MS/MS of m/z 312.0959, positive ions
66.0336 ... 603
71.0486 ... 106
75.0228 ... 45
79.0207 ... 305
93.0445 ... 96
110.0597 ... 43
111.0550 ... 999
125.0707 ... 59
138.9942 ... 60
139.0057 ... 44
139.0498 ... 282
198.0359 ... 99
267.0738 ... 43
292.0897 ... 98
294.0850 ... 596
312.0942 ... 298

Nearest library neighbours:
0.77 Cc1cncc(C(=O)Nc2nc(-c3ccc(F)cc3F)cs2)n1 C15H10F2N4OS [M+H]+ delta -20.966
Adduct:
[M+H]+
Formula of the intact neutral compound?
C14H12F3N3O2
MS2 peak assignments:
294.0850 C14H11F3N3O+; 292.0897 C14H12F2N3O2+; 198.0359 C9H6F2NO2+; 93.0445 C5H5N2+; 75.0228 C6H3+
Inferred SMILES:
COc1ccc(C(F)(F)F)cc1NC(=O)c1cncc(C)n1
MS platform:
Orbitrap ID-X, MSn scans merged into one pseudo-MS2
CE:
NCE 20/30/40/60 merged
